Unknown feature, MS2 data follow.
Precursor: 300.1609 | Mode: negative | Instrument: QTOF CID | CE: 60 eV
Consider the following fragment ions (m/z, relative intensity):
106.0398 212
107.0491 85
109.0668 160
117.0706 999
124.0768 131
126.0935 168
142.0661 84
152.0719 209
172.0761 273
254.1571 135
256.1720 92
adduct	[M-H]-
formula	C18H23NO3
groups	carboxylic acid; amide; benzene ring
smiles	O=C(O)C1CCCC(C(=O)NCc2ccc(C3CC3)cc2)C1
